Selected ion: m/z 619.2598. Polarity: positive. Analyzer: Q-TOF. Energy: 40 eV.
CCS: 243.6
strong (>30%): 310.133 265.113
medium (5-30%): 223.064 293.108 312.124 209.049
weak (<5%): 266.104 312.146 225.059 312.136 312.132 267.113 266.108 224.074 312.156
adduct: [2M+H]+
formula: C13H19N5O2S
precursor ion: C26H39N10O4S2+
rdbe: 7
smiles: CCCCN(CC(N)=O)c1nn2c(=O)cc(CC)nc2s1
